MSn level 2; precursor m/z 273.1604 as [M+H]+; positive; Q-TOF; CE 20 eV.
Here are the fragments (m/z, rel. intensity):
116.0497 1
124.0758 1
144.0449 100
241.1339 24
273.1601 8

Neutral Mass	272.1525
Precursor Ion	C16H21N2O2+
Fragments	241.1339 C15H17N2O+, 144.0449 C9H6NO+
Neutral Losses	CH4O (methanol) to 241.1339
Formula	C16H20N2O2
Rdbe	8
Groups	amide; methoxy; benzene ring; indole; piperidine
Smiles	COC1(C)CCCN(C(=O)c2ccc3[nH]ccc3c2)C1
Name	5-(3-methoxy-3-methylpiperidine-1-carbonyl)-1H-indole
